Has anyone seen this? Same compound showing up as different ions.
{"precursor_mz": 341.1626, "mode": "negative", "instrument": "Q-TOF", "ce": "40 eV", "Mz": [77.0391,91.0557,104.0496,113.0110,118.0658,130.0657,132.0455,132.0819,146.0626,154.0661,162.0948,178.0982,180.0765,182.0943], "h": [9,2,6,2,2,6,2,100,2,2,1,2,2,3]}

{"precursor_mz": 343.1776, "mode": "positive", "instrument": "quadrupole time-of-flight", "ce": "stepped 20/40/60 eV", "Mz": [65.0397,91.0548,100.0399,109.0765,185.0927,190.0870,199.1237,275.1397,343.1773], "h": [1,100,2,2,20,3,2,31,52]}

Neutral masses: 342.1699 from 341.1626 as [M-H]-; 342.1703 from 343.1776 as [M+H]+.
formula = C18H22N4O3
fragments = from the [M+H]+ precursor, 275.1397 C15H19N2O3+, 190.0870 C11H12NO2+, 185.0927 C8H13N2O3+, 91.0548 C7H7+
name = 4-benzyl-5-oxo-N-[3-(1H-pyrazol-1-yl)propyl]morpholine-3-carboxamide
smiles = C1OCC(C(=O)NCCCn2cccn2)N(Cc2ccccc2)C1=O
